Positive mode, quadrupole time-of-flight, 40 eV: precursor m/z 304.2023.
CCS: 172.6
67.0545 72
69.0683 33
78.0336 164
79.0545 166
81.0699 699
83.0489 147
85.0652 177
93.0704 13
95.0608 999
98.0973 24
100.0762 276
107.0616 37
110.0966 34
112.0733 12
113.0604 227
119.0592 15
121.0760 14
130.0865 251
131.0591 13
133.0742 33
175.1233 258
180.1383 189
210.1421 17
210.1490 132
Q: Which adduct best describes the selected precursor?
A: [M+H]+
Q: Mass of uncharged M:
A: 303.1947
Q: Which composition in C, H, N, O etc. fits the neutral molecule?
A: C17H25N3O2
Q: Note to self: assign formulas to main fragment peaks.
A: 100.0762 C5H10NO+; 95.0608 C5H7N2+; 81.0699 C6H9+
Q: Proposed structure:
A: CCC1(C(=O)NC2CCC(Nc3ccccn3)CC2)COC1
